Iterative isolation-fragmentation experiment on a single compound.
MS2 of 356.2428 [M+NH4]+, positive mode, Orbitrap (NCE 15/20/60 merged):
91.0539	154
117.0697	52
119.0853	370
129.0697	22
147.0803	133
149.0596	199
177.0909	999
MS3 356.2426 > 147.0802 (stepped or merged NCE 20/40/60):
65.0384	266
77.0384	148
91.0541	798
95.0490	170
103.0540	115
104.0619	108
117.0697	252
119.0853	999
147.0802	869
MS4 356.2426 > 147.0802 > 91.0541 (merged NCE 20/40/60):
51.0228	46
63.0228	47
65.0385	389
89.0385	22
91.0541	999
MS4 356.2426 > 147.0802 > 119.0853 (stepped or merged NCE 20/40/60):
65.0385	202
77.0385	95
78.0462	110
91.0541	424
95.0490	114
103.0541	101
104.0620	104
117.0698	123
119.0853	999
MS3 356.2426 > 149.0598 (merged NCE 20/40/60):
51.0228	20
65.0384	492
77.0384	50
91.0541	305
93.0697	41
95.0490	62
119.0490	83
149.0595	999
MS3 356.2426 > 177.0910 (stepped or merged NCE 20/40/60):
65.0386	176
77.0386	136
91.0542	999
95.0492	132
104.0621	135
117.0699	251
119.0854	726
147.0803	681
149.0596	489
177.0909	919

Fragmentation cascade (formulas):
C19H34NO5+ -(C9H23NO4)-> C10H11O+ -(C3H4O)-> C7H7+
C19H34NO5+ -(C9H23NO4)-> C10H11O+ -(CO)-> C9H11+
C19H34NO5+ -(C10H25NO3)-> C9H9O2+
C19H34NO5+ -(C8H21NO3)-> C11H13O2+
1. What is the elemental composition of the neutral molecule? C19H30O5
2. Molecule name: Piperonyl butoxide
3. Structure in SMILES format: CCCCOCCOCCOCc1cc2c(cc1CCC)OCO2
